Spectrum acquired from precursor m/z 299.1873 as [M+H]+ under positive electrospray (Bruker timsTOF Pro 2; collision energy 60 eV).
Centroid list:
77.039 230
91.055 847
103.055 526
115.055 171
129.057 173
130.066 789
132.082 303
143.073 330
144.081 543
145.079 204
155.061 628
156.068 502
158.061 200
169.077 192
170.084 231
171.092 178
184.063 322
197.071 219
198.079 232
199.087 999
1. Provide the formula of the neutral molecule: C17H22N4O
2. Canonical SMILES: Cc1ccccc1-n1ncc(C(=O)N2CCC(CN)C2)c1C
